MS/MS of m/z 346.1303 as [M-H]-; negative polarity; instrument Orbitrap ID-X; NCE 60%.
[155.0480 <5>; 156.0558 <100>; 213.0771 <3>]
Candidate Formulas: C14H18ClN9 (+0.6 ppm), C19H17N5O2 (-1.9 ppm), C12H22F4N3O2P (-2.9 ppm), C14H25F4NS2 (+3.2 ppm); 32 CHNOPSFCl formulas within 5 ppm
Formula: C19H17N5O2
Fragments: 213.0771 C11H9N4O-; 156.0558 C9H6N3-; 155.0480 C9H5N3-
Smiles: CNC(=O)c1cccc(N2CC(O)=C(c3nc4ccccc4[nH]3)C2=N)c1
Name: 3-[3-(1H-benzimidazol-2-yl)-4-hydroxy-2-imino-2,5-dihydro-1H-pyrrol-1-yl]-N-methylbenzamide
